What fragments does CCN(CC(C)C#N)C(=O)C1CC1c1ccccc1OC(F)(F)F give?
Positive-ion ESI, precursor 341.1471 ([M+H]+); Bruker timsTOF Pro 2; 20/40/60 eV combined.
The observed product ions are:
109.0455 (62), 111.0561 (179), 113.1081 (64), 115.0552 (999), 117.0665 (79), 135.0616 (59), 139.0876 (132), 142.0663 (118), 143.0499 (340), 145.0457 (175), 161.0892 (76), 201.0529 (88), 211.0370 (97), 228.0640 (156), 229.0475 (628), 256.0950 (507), 274.1056 (167), 286.1055 (70), 321.1411 (56), 341.1477 (691)
CCS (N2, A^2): 171.7
